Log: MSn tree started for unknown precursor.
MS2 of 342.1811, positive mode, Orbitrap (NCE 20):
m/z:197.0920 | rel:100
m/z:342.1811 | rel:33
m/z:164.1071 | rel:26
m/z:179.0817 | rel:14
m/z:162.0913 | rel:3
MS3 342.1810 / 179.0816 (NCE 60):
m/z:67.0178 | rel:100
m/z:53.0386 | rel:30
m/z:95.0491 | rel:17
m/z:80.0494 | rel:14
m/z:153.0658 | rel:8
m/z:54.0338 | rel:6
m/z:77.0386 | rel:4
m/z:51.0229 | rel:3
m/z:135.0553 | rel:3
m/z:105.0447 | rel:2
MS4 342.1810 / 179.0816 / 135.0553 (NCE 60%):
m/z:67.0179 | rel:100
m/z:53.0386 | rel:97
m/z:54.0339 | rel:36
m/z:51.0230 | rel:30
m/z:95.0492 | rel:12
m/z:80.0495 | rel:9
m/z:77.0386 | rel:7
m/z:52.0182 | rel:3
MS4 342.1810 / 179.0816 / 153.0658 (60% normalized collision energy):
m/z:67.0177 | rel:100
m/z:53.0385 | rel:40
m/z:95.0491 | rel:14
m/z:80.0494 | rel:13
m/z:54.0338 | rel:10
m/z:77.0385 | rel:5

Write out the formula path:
C19H24N3O3+, minus C10H13NO gives C9H11N2O2+, minus C2H4O gives C7H7N2O+
C19H24N3O3+, minus C10H13NO gives C9H11N2O2+, minus C2H2 gives C7H9N2O2+
{"adduct": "[M+H]+", "formula": "C19H23N3O3", "smiles": "COc1ccc2c(c1)CCCN2C(=O)c1n[nH]c2c1CC(C)OC2C"}
